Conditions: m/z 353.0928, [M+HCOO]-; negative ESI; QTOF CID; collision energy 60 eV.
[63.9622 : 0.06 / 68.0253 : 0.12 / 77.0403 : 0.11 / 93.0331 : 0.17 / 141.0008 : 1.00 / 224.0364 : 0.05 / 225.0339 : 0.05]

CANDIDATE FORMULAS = C13H16N4O3S (+0.9 ppm), C18H13FN2O2 (-4.9 ppm), C10H15ClF2N6O (-5.8 ppm), C7H18F2N4O5S (-6.5 ppm); 55 CHNOPSFCl formulas within 10 ppm
FORMULA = C13H16N4O3S
NAME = 1-(benzenesulfonyl)-3-[(1H-1,2,3-triazol-1-yl)methyl]pyrrolidin-3-ol
SMILES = O=S(=O)(c1ccccc1)N1CCC(O)(Cn2ccnn2)C1
